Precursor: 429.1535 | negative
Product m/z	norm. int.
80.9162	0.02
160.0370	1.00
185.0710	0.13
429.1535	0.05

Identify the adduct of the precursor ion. [M-H]-. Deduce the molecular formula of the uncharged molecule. C22H21F3N4O2. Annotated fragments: 185.0710 C11H9N2O-, 160.0370 C7H5F3N-. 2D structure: Cc1ccc(-c2ccc(=O)n(CCCNC(=O)Nc3cccc(C(F)(F)F)c3)n2)cc1. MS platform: Orbitrap ID-X. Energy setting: NCE 20%.
